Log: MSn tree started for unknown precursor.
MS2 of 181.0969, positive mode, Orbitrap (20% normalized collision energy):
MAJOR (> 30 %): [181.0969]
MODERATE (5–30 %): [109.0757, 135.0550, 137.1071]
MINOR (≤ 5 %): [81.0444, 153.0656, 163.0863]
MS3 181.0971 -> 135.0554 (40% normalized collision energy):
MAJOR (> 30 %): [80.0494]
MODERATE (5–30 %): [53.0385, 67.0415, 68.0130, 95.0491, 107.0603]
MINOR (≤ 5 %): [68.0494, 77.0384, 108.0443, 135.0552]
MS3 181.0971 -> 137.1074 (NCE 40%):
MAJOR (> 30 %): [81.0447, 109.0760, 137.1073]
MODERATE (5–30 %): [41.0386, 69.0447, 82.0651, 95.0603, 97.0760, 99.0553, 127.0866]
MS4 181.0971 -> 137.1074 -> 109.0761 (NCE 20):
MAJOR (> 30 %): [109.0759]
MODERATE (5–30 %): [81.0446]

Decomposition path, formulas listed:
C9H13N2O2+ -(C2H6O)-> C7H7N2O+
C9H13N2O2+ -(CO2)-> C8H13N2+ -(C2H4)-> C6H9N2+
adduct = [M+H]+
formula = C9H12N2O2
smiles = CCn1ncc(C(=O)O)c1C1CC1
